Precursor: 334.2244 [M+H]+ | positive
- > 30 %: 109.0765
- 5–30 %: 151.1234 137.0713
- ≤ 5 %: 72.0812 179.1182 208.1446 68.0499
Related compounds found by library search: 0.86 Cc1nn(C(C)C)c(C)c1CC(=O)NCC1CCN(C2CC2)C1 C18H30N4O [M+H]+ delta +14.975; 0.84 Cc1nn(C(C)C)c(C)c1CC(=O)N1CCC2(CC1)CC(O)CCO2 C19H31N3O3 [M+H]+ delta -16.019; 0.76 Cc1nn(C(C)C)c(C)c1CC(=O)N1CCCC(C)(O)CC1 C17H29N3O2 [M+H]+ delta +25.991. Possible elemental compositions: C17H27N5O2 (+1.9 ppm), C15H32N3O3P (-3.0 ppm), C14H31N5O2S (-8.2 ppm); 12 CHNOPSFCl formulas within 10 ppm. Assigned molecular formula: C17H27N5O2. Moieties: amide, pyrazole. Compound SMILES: Cc1noc(C(NC(=O)Cc2c(C)nn(C(C)C)c2C)C(C)C)n1. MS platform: Bruker timsTOF Pro 2. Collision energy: 40 eV. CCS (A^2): 188.5.
